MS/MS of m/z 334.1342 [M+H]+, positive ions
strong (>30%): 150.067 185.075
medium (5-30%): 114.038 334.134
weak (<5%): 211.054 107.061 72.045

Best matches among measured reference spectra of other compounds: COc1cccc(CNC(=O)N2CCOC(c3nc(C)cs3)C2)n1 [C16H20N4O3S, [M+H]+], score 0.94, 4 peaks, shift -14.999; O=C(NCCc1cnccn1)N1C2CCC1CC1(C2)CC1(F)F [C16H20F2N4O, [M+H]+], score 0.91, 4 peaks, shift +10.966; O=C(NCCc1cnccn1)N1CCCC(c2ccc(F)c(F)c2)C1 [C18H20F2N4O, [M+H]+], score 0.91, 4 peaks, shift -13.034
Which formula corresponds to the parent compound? C15H19N5O2S
Canonical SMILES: Cc1csc(C2CN(C(=O)NCc3ccnc(C)n3)CCO2)n1
MS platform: Bruker timsTOF Pro 2
CE: 20 eV
CCS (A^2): 172.5
